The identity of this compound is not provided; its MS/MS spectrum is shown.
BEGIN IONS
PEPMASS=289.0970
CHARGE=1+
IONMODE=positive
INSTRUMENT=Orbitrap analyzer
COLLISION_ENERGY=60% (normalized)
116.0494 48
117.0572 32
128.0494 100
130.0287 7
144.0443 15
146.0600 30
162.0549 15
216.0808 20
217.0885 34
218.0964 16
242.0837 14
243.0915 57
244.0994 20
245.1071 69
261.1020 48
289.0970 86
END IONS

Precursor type [M+H]+; M(neutral) = 289.0970 - 1.0073 = 288.0897 Da.
Note: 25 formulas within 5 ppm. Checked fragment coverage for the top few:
C18H12N2O2 -0.5 ppm, 100%
C8H10F2N8O2 +0.9 ppm, 100%
C9H14FN6O2P -0.9 ppm, 100%
C10H16N4O4S +1.7 ppm, 60%
C7H17FN4O5S -2.2 ppm, 68%
Tied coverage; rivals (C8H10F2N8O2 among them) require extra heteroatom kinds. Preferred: C18H12N2O2, -0.5 ppm, RDBE 14.
Peak-by-peak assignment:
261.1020 C17H13N2O+, loss of carbon monoxide (CO)
245.1071 C17H13N2+, loss of carbon dioxide (CO2)
243.0915 C17H11N2+, loss of formic acid (or H2O + CO) (CH2O2)
146.0600 C9H8NO+, loss of C9H5NO
128.0494 C9H6N+, loss of C9H7NO2
117.0572 C8H7N+, loss of C10H6NO2
116.0494 C8H6N+, loss of C10H7NO2
Fragment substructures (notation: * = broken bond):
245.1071 *c1cc(-c2c[nH]c3ccccc23)nc2ccccc12
243.0915 *c1cc(-c2c[nH]c3ccccc23)nc2ccccc12
128.0494 *c1cc(*)c2ccccc2n1
117.0572 *c1c[nH]c2ccccc12
Structure: O=C(O)c1cc(-c2c[nH]c3ccccc23)nc2ccccc12 (C18H12N2O2).
